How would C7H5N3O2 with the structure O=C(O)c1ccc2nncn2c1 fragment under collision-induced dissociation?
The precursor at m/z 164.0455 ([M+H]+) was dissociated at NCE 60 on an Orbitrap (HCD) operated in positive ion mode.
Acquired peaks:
dominant at m/z 64.018	93.044	136.050 [C6H6N3O+].
intermediate at m/z 56.049	66.034	82.028	91.029	118.040 [C6H4N3+]	119.024	120.055 [C6H6N3+]	164.045 [C7H6N3O2+].
